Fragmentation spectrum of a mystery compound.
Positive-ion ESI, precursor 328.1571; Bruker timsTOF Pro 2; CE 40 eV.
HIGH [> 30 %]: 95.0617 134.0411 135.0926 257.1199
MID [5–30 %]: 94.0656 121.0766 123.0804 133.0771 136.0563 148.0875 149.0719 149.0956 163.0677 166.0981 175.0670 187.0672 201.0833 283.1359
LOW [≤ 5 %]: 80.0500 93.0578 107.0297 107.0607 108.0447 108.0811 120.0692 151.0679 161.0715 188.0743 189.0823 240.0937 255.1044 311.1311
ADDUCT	[M+H]+
FORMULA	C17H18FN5O
SMILES	Cn1cc(C2CN(Cc3cc(F)ccc3C#N)CC2C(N)=O)cn1
